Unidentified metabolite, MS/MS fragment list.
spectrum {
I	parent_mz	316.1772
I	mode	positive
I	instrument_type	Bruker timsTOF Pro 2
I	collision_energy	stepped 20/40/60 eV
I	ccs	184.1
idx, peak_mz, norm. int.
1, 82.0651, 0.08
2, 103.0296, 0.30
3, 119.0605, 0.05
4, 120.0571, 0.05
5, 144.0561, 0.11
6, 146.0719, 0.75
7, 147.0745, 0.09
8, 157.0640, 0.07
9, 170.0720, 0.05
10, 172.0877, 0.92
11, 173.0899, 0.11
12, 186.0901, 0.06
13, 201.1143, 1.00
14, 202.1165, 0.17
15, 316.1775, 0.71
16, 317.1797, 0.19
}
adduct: [M+H]+
neutral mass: 315.1695
formula: C16H21N5O2
rdbe: 9
smiles: N#Cc1ccnc(N2CCN(CC(=O)N3CCOCC3)CC2)c1
